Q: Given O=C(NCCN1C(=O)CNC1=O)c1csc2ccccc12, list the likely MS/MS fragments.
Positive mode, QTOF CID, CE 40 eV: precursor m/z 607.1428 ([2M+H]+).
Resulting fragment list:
126.067 7 = C5H8N3O+; 161.006 100 = C9H5OS+; 214.992 8; 256.006 7 = C13H6NO3S+; 304.075 96 = C14H14N3O3S+
CCS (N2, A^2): 229.3
